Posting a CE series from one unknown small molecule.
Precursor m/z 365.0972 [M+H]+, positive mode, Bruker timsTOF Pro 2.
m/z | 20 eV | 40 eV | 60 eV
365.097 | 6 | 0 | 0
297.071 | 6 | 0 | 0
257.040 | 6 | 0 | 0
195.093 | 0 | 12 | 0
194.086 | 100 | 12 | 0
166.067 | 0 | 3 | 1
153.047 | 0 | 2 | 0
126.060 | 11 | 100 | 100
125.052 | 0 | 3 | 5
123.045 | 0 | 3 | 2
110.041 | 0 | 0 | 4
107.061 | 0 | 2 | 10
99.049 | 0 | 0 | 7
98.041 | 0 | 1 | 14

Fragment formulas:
195.093 C10H12FN2O+
What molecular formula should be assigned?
C17H17FN2O4S
Report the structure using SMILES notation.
Cc1ccc(O)c(S(=O)(=O)Nc2ccc(F)c(NC(=O)C3CC3)c2)c1
